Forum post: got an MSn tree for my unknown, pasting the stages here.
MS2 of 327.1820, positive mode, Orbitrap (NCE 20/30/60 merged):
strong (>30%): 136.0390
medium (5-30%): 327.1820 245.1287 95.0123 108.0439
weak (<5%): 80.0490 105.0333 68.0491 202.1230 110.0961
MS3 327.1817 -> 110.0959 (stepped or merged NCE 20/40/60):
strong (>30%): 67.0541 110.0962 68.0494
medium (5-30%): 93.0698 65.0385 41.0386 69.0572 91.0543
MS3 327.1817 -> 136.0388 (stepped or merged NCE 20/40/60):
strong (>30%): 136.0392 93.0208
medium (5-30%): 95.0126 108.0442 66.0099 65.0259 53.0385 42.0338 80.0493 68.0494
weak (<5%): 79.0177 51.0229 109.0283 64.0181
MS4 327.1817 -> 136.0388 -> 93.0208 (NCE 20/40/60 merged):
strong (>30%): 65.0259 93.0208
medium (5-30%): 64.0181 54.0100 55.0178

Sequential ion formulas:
C18H23N4O2+ -(C11H11N3O2)-> C7H12N+
C18H23N4O2+ -(C11H17N3)-> C7H6NO2+ -(C2H3O)-> C5H3NO+
1. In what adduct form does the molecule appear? [M+H]+
2. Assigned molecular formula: C18H22N4O2
3. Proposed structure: COc1ncccc1C(=O)N1C2CCC1CC(n1cc(C)cn1)C2
